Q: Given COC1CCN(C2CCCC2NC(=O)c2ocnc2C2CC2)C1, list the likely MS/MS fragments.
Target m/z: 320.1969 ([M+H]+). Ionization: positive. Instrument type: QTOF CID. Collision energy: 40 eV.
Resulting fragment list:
abundant (> 30 %): 108.0447	136.0398	153.0664	219.1132
less abundant (5–30 %): 67.0547	80.0497	81.0335	125.0349	168.1394
CCS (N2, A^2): 178.5
